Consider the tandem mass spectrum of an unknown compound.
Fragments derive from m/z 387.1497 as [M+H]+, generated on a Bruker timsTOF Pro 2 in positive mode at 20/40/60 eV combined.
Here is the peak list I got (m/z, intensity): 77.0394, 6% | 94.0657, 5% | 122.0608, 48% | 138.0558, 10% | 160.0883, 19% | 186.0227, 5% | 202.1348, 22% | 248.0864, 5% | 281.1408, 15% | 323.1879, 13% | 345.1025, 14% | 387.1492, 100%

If [M+H]+ is correct, the neutral compound is 387.1497 - 1.0073 = 386.1424 Da.
Q: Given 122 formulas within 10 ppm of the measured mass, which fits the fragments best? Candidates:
C16H23FN4O4S 0.0 ppm, 100%
C17H27N2O4PS -1.3 ppm, 100%
C19H22N4O3S +3.0 ppm, 100%
Equal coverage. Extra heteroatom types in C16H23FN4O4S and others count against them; C19H22N4O3S stands (+3.0 ppm, RDBE 11).
Peak-by-peak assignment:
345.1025 C16H17N4O3S+, loss of propene (C3H6)
248.0864 C12H14N3OS+, loss of C7H9NO2
202.1348 C12H16N3+, loss of C7H7NO3S
186.0227 C7H8NO3S+, loss of C12H15N3
160.0883 C9H10N3+, loss of C10H13NO3S
122.0608 C7H8NO+, loss of C12H15N3O2S
77.0394 C6H5+, loss of C13H18N4O3S; phenyl
Putative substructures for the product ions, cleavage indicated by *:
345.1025 *n1c(-c2cccc(C)c2)nnc1S(=O)(=O)Cc1cccc(OC)n1
202.1348 *c1nnc(-c2cccc(C)c2)n1CCC
186.0227 *S(=O)(=O)Cc1cccc(OC)n1
160.0883 *c1nnc(-c2cccc(C)c2)n1*
Answer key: 2-methoxy-6-({[5-(3-methylphenyl)-4-propyl-4H-1,2,4-triazol-3-yl]sulfonyl}methyl)pyridine (C19H22N4O3S); SMILES CCCn1c(-c2cccc(C)c2)nnc1S(=O)(=O)Cc1cccc(OC)n1
